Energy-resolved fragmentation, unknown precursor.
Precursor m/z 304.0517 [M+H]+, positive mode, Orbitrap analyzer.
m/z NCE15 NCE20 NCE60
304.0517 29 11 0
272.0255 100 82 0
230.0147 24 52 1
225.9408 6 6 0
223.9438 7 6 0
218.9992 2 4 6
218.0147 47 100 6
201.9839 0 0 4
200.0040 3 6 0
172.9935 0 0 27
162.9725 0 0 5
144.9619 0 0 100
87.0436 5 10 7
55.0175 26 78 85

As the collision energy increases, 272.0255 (C10H11ClN3O2S+) gives way to 144.9619 (C4H2ClN2S+) as the dominant ion.
1. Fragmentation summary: 272.0255 C10H11ClN3O2S+, 230.0147 C8H9ClN3OS+, 218.0147 C7H9ClN3OS+, 172.9935 C6H6ClN2S+, 144.9619 C4H2ClN2S+, 87.0436 C4H7O2+, 55.0175 C3H3O+
2. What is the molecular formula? C11H14ClN3O3S
3. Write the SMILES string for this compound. CCSc1ncc(Cl)c(C(=O)NCCC(=O)OC)n1
